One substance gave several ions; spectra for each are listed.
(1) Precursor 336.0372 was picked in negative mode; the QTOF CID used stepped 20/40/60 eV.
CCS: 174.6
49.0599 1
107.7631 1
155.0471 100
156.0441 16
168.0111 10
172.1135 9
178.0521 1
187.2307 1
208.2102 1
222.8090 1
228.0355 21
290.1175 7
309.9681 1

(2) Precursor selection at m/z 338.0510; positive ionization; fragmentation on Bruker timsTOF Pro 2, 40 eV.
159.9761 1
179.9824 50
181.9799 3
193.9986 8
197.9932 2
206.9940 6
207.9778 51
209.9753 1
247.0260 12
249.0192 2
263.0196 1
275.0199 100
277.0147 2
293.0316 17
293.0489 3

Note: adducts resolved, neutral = 337.0445 from 336.0372 as [M-H]-; 337.0437 from 338.0510 as [M+H]+.
1. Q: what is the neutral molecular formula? C12H11ClF3N3O3
2. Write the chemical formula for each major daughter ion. from the [M+H]+ precursor, 293.0316 C11H9ClF3N2O2+, 275.0199 C11H7ClF3N2O+, 207.9778 C7H2ClF3NO+, 206.9940 C7H3ClF3N2+, 179.9824 C6H2ClF3N+
3. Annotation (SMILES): NC(=O)C1(NC(=O)c2ncc(C(F)(F)F)cc2Cl)CCOC1
